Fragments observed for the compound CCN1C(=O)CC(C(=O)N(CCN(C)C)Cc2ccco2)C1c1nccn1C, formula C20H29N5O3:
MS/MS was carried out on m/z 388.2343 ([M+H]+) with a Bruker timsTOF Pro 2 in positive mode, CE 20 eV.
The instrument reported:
{"peaks": [[81.0342, 0.12], [169.1339, 0.08], [220.1086, 0.15], [261.1238, 0.56], [306.1890, 0.03], [343.1775, 0.38], [388.2351, 1.00]]}
Collision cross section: 188.3
